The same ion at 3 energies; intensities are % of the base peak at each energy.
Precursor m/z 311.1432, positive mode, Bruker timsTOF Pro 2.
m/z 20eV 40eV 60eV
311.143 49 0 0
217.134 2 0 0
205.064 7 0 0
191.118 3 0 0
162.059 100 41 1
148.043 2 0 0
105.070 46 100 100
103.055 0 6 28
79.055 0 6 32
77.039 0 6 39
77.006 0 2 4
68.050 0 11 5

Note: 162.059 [C6H12NO2S+] is the top peak at low CE, replaced by 105.070 [C8H9+] once the energy is high.
{"adduct": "[M+H]+", "formula": "C15H22N2O3S", "smiles": "CCS(=O)(=O)C1CN(CC(=O)NCc2cccc(C)c2)C1"}
